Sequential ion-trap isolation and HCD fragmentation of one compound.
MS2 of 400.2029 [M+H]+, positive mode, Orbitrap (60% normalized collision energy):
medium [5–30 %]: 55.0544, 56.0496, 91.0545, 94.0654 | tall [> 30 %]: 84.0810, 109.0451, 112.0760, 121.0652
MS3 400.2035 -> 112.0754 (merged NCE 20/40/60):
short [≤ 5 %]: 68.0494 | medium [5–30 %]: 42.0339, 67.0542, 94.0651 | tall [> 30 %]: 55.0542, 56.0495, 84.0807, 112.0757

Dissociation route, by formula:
C22H27FN3O3+ -(C16H17FN2O2)-> C6H10NO+
{"formula": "C22H26FN3O3", "smiles": "O=C(NCc1cccc(OC)c1)N1CCC(C(=O)NCc2ccc(F)cc2)CC1"}
